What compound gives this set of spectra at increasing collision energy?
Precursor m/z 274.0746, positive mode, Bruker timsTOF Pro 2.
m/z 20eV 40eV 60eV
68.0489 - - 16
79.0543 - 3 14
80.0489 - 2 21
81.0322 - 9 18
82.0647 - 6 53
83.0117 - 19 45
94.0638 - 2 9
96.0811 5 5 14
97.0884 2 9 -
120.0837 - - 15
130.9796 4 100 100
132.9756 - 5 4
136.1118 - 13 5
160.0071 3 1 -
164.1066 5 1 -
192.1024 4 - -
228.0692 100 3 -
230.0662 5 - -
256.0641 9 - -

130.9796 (C4H3O3S+) becomes the base peak at high energy, while 228.0692 (C10H14NO3S+) holds that role at low energy.
{"adduct": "[M+H]+", "fragments": "228.0692 C10H14NO3S+; 130.9796 C4H3O3S+; 120.0837 C5H14NS+; 96.0811 C6H10N+; 83.0117 C4H3O2+; 82.0647 C5H8N+; 81.0322 C5H5O+; 80.0489 C5H6N+", "formula": "C11H15NO5S", "smiles": "CC1CC(C(=O)O)CN(S(=O)(=O)c2ccoc2)C1"}
